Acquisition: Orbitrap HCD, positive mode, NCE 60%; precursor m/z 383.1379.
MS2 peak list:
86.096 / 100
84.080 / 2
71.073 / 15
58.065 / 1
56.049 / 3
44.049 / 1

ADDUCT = [M+H]+
NEUTRAL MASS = 382.1309
PRECURSOR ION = C19H20ClN6O+
FRAGMENTS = 86.096 C5H12N+; 71.073 C4H9N+; 56.049 C3H6N+
FORMULA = C19H19ClN6O
RDBE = 13
CLASS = Organoheterocyclic compounds > Isoquinolines and derivatives
GROUPS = tertiary amine; aniline nitrogen; nitrile; benzene ring; pyridine; aryl chloride
SMILES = C(C(C)Oc1nc(Nc2cc3cccc(Cl)c3cn2)cnc1C#N)N(C)C
